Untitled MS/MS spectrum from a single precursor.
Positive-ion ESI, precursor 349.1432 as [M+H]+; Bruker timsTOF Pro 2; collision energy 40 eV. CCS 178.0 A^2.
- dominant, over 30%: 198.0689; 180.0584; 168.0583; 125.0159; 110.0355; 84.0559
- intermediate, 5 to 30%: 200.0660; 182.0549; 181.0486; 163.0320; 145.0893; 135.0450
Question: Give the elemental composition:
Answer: C17H21ClN4O2
Question: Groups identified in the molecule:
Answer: urea, benzene ring, pyrazole, aryl chloride
Question: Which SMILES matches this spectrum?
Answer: CC(C)n1nccc1NC(=O)NC1CCOC1c1ccc(Cl)cc1
Question: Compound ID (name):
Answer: 1-[2-(4-chlorophenyl)oxolan-3-yl]-3-[1-(propan-2-yl)-1H-pyrazol-5-yl]urea
